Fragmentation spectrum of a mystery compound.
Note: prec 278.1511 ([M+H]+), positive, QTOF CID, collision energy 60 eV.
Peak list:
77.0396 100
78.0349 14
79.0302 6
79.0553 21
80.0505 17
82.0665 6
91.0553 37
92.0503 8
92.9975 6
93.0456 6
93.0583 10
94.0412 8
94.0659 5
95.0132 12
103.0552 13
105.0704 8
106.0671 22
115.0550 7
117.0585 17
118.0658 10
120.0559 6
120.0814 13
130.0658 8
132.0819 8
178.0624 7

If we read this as [M+H]+, the neutral should be 278.1511 - 1.0073 = 277.1438 Da.
Note: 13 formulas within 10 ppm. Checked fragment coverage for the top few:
C14H19N3O3 +4.3 ppm, 100%
C12H16FN7 -4.7 ppm, 93%
C8H20N7O2P +8.0 ppm, 89%
C9H17F2N7O -8.8 ppm, 83%
Alternative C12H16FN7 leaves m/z 178.0624 unexplained; C14H19N3O3 annotates it as C8H8N3O2+.
Assigned: C14H19N3O3; ppm error +4.3; rings + double bonds 7.
Observed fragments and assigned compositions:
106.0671 C7H8N+, loss of C7H12N2O3
91.0553 C7H7+, loss of C7H13N3O3
80.0505 C5H6N+, loss of C9H14N2O3
79.0553 C6H7+, loss of C8H13N3O3
77.0396 C6H5+, loss of C8H15N3O3
Best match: COC(=O)c1ccc(N2CC(C)OC(C3CC3)C2)nn1 [C14H19N3O3]
